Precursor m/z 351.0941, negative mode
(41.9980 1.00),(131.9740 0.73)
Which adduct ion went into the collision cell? [M+Cl]-. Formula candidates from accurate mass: C11H19F3N2O5 (+0.3 ppm), C17H20N2O2S (+0.5 ppm), C12H23F2O5P (-1.3 ppm), C16H22ClFO3 (+1.7 ppm), C12H15F3N6O (-3.9 ppm); 26 CHNOPSFCl formulas within 5 ppm. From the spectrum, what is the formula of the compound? C17H20N2O2S. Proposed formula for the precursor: C17H20ClN2O2S-. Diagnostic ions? 41.9980 = cyanate. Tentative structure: CSc1ccc(C(O)CNC(=O)Nc2ccccc2C)cc1. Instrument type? Orbitrap ID-X. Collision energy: NCE 60%.
